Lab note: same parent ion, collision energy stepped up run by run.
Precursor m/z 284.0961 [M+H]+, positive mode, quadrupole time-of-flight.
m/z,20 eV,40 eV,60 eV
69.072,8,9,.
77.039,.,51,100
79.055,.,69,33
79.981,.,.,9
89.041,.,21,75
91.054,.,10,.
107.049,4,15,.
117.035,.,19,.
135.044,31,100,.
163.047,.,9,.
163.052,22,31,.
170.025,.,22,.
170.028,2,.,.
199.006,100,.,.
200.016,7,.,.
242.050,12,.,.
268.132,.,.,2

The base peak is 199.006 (C8H7O4S+) when the collision energy is low and 77.039 (C6H5+) when it is high.
fragments	242.050 C10H12NO4S+, 199.006 C8H7O4S+, 135.044 C8H7O2+, 107.049 C7H7O+, 91.054 C7H7+, 79.055 C6H7+, 77.039 C6H5+
formula	C13H17NO4S
smiles	c1c(CC(=O)O)cccc1S(=O)(=O)NC(C)CC=C
